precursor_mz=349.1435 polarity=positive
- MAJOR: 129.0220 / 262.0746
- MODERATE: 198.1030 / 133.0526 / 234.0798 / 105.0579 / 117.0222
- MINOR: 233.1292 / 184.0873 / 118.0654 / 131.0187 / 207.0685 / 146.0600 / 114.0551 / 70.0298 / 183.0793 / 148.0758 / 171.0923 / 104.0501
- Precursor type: [M+H]+
- Give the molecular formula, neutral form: C17H21ClN4O2
- Fragment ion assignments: 262.0746 C13H13ClN3O+, 198.1030 C12H12N3+, 129.0220 C5H6ClN2+
- Annotated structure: Cc1ccc(C(=O)N2CCOCC2)cc1NCc1c(Cl)cnn1C
- Which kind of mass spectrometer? Bruker timsTOF Pro 2
- Collision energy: 40 eV
- Collision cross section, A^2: 178.4
